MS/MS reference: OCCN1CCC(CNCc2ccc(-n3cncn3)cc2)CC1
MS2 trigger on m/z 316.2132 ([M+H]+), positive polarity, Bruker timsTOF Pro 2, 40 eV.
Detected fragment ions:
98.0971 : 0.066 C6H12N+ / 104.0502 : 0.113 C7H6N+ / 131.0616 : 0.112 / 142.1235 : 1.000 C8H16NO+ / 158.0721 : 0.227 C9H8N3+
